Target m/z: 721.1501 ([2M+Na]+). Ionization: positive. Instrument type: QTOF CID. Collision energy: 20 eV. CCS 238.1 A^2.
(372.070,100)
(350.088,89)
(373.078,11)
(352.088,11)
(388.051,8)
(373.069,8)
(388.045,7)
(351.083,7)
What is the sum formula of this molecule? C17H19NO3S2.
